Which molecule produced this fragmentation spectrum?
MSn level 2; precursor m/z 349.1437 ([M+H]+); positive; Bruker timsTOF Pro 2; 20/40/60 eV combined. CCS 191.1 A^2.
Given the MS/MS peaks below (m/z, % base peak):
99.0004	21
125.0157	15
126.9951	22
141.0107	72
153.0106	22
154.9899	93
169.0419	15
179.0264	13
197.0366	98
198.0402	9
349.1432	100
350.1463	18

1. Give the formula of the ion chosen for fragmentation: C17H22ClN4O2+
2. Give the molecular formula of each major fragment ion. 197.0366 C10H10ClO2+; 154.9899 C7H4ClO2+; 153.0106 C8H6ClO+; 141.0107 C7H6ClO+; 126.9951 C6H4ClO+
3. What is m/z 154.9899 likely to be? C7H4ClO2+
4. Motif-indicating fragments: 125.0157 = chlorobenzyl
5. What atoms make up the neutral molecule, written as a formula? C17H21ClN4O2
6. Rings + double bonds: 9
7. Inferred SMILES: CCCOc1ccc(Cl)cc1C(=O)N1CC(n2nc(C)nc2C)C1
